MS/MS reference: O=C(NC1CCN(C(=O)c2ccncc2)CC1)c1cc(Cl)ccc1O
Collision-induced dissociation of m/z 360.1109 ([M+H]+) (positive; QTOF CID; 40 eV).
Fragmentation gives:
[
80.050: 9%
99.092: 2%
106.029: 7%
108.044: 3%
135.055: 3%
135.092: 5%
154.990: 8%
189.102: 10%
206.129: 100%
]
CCS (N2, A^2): 197.3
